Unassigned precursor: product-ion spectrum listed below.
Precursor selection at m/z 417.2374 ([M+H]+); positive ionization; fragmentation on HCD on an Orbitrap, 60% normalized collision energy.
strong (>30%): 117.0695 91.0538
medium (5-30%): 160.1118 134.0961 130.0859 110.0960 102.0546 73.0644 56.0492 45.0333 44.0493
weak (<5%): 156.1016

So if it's [M+H]+, the molecule itself is 417.2374 - 1.0073 = 416.2301 Da.
Candidate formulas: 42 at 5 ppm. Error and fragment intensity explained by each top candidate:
C17H33N6O4P +0.1 ppm, 100%
C18H33ClN6O3 -0.3 ppm, 100%
C16H29FN8O4 +1.3 ppm, 100%
C23H32N2O5 -2.4 ppm, 100%
C19H28N8O3 +4.1 ppm, 100%
Same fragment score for C23H32N2O5 and C19H28N8O3; reported formula C23H32N2O5 (error -2.4 ppm, RDBE 9).
Which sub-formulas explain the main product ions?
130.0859 C6H12NO2+, loss of C17H21NO3
117.0695 C9H9+, loss of C14H24N2O5
102.0546 C4H8NO2+, loss of C19H25NO3
91.0538 C7H7+, loss of C16H26N2O5; benzyl/tropylium
56.0492 C3H6N+, loss of C20H27NO5
So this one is Ramipril (Altace), C23H32N2O5, with SMILES CCOC(=O)C(CCc1ccccc1)NC(C)C(=O)N1C(C(=O)O)CC2CCCC21.
Heads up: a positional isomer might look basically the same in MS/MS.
